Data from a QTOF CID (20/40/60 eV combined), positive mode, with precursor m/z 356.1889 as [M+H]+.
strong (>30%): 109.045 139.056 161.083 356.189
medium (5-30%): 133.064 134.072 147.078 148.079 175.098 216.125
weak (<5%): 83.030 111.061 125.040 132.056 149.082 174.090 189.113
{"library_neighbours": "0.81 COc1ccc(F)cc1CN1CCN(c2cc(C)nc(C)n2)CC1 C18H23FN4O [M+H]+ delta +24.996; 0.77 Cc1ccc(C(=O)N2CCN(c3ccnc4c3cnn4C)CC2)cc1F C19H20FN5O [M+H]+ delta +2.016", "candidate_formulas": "C19H22FN5O (+2.2 ppm), C18H26FNO5 (+6.0 ppm), C16H28F3NO2S (+6.6 ppm); 40 CHNOPSFCl formulas within 10 ppm", "formula": "C19H22FN5O", "fragments": "175.098 C9H11N4+; 139.056 C8H8FO+; 109.045 C7H6F+", "smiles": "c1cc(OC)c(CN2CCN(c3ccnc4c3cnn4C)CC2)cc1F"}
